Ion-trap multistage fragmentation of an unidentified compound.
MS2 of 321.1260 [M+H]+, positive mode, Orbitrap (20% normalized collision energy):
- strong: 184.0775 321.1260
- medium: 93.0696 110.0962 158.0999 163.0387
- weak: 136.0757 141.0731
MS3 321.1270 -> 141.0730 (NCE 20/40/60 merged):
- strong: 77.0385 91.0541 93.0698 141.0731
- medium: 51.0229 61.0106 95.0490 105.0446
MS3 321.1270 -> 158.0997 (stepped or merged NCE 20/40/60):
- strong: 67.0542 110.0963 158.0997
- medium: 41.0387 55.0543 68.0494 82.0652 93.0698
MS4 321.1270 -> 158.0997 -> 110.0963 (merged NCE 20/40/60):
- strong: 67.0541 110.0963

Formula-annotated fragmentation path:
C16H21N2O3S+ -(C8H8N2O3)-> C8H13S+
C16H21N2O3S+ -(C8H5NO3)-> C8H16NS+ -(CH4S)-> C7H12N+
1. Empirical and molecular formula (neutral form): C16H20N2O3S
2. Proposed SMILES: CSC1CC2CCC(C1)N2C(=O)Nc1ccc2c(c1)OCO2
